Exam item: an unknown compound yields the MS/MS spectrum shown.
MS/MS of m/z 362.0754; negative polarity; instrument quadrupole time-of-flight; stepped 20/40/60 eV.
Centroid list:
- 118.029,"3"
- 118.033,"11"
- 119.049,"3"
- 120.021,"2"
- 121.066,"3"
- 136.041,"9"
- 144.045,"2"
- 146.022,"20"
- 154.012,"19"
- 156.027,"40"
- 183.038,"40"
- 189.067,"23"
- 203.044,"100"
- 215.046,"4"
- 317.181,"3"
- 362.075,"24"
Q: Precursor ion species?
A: [M-H]-
Q: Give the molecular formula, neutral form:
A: C17H12F3N3O3
Q: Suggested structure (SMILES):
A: O=C(Cc1noc2ccccc12)NCC(=O)Nc1ccc(F)c(F)c1F
